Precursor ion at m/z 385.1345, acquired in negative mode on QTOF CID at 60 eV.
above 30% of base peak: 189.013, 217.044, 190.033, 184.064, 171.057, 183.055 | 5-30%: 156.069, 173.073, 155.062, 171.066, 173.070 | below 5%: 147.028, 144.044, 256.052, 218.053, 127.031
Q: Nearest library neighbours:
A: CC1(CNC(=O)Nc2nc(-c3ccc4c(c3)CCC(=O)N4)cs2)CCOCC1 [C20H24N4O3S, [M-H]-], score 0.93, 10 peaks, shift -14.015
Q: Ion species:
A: [M-H]-
Q: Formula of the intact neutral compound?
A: C19H22N4O3S
Q: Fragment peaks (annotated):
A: 217.044 C11H9N2OS-
Q: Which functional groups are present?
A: lactam; urea; benzene ring; thiazole
Q: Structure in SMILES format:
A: c1(-c2ccc3c(c2)CCC(=O)N3)csc(NC(=O)NCC2(CC)COC2)n1
Q: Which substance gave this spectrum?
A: 3-[(3-ethyloxetan-3-yl)methyl]-1-[4-(2-oxo-1,2,3,4-tetrahydroquinolin-6-yl)-1,3-thiazol-2-yl]urea
